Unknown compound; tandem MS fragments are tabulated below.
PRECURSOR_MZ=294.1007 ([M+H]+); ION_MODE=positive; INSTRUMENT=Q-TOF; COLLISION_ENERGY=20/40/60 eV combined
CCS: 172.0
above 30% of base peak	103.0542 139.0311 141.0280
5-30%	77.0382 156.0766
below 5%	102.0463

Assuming [M+H]+, what neutral mass results? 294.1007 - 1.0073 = 293.0934 Da.
Mass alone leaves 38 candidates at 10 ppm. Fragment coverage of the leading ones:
C9H13F2N5O4 -0.5 ppm, 100%
C14H16ClN3O2 +1.1 ppm, 100%
C13H16N3O3P +1.7 ppm, 100%
C12H12FN5O3 +3.4 ppm, 100%
C12H15N5O2S -4.2 ppm, 100%
Tie-break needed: C14H16ClN3O2 = C9H13F2N5O4 on fragment coverage. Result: C14H16ClN3O2 (+1.1 ppm, RDBE 8).
Formulas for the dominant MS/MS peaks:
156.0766 C6H10N3O2+, loss of C8H7Cl
139.0311 C8H8Cl+, loss of C6H9N3O2
103.0542 C8H7+, loss of C6H10ClN3O2
77.0382 C6H5+, loss of C8H12ClN3O2; phenyl
Solution: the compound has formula C14H16ClN3O2 and SMILES Cc1noc(CCC(=O)NC(C)c2ccc(Cl)cc2)n1.
